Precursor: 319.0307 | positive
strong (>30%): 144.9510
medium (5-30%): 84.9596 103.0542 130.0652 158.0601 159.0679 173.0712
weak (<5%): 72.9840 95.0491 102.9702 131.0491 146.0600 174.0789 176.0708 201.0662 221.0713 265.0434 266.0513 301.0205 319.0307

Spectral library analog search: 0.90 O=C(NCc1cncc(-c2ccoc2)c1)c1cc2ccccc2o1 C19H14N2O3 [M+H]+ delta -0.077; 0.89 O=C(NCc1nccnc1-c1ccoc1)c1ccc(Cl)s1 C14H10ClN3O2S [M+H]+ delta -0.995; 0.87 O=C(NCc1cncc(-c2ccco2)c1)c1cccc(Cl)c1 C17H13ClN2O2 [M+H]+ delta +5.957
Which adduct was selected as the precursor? [M+H]+
If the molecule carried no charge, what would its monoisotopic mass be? 318.0230
Which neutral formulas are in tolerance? C13H5ClF2N6 (+0.6 ppm), C15H11ClN2O2S (+1.4 ppm), C10H6ClF3N6O (-3.0 ppm), C13H10N4O2S2 (-3.4 ppm), C10H12Cl2N6S (+4.1 ppm); 47 CHNOPSFCl formulas within 5 ppm
Top-ranked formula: C15H11ClN2O2S
Annotate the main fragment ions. 201.0662 C11H9N2O2+; 173.0712 C10H9N2O+; 158.0601 C10H8NO+; 146.0600 C9H8NO+; 144.9510 C5H2ClOS+; 130.0652 C9H8N+
The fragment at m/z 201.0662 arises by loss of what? C4H3ClS
Identify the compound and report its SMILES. O=C(NCc1cncc(-c2ccoc2)c1)c1ccc(Cl)s1
Instrument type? Orbitrap ID-X
Collision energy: NCE 60
